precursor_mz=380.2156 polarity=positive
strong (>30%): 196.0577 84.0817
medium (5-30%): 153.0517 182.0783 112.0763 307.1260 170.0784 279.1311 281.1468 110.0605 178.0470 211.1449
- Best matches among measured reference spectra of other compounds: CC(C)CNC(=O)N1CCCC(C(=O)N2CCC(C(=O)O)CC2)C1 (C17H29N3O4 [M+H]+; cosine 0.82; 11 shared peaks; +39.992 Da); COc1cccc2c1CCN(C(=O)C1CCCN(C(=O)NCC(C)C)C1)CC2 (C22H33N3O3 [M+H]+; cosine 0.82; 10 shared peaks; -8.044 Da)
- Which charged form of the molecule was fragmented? [M+H]+
- What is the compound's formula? C20H27F2N3O2
- Composition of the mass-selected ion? C20H28F2N3O2+
- Main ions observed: 196.0577 C10H8F2NO+, 182.0783 C10H10F2N+, 153.0517 C9H7F2+, 112.0763 C6H10NO+, 84.0817 C5H10N+
- Connectivity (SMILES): CC(C)CNC(=O)N1CCCC(C(=O)N2CCc3c(F)cc(F)cc3C2)C1
- Give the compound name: 3-(5,7-difluoro-1,2,3,4-tetrahydroisoquinoline-2-carbonyl)-N-(2-methylpropyl)piperidine-1-carboxamide
- MS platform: Bruker timsTOF Pro 2
- Collision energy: 40 eV
- CCS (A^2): 194.6
